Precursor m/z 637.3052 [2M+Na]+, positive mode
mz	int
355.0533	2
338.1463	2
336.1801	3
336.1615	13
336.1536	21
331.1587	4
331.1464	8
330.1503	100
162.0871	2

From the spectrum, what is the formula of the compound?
C17H22FNO3
Report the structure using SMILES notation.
C1CCC(CCC(=O)O)N(C(=O)C(C)c2cccc(F)c2)C1
Which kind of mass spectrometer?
Bruker timsTOF Pro 2
CE:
40 eV
CCS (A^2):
241.9
